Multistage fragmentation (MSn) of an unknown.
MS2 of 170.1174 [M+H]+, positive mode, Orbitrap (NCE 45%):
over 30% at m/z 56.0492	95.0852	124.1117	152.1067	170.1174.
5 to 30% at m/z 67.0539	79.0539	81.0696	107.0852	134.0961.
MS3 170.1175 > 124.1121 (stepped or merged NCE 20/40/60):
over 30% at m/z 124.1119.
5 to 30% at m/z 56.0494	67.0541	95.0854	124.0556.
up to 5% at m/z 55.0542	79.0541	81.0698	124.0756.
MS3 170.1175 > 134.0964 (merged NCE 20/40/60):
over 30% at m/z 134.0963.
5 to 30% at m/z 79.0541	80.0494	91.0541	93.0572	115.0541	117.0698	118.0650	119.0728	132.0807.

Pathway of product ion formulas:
C9H16NO2+ -(CH2O2)-> C8H14N+
C9H16NO2+ -(H4O2)-> C9H12N+
{"formula": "C9H15NO2", "smiles": "C1CC2CNCC(C1)C2C(=O)O"}
